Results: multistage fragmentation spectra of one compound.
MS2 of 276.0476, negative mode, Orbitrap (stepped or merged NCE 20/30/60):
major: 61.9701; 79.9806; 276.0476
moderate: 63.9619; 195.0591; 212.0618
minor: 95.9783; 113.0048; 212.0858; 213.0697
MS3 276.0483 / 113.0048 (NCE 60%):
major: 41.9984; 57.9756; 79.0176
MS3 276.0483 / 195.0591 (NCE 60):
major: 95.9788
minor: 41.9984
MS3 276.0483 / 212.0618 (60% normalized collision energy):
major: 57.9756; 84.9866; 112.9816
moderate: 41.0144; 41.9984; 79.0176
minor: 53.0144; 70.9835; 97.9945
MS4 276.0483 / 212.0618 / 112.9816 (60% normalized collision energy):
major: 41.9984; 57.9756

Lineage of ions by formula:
C9H14N3O3S2-, minus H3NO2S gives C9H11N2OS-
Adduct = [M-H]-
Formula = C9H15N3O3S2
Smiles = NS(=O)(=O)c1cnc(NC2CCCC(O)C2)s1
